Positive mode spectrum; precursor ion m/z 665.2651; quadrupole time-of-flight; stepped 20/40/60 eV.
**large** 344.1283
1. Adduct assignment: [2M+Na]+
2. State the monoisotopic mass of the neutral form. 321.1376
3. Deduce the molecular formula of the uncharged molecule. C17H20FNO4
